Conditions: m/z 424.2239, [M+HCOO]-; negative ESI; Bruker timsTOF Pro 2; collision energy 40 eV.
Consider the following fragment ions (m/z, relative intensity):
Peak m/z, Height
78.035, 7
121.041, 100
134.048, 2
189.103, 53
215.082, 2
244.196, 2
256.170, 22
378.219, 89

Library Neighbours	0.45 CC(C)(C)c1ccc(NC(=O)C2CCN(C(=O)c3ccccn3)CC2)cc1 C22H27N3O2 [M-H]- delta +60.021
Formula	C23H29N3O2
Smiles	CC(C)c1ccc(C(C)NC(=O)C2CCN(C(=O)c3ccncc3)CC2)cc1
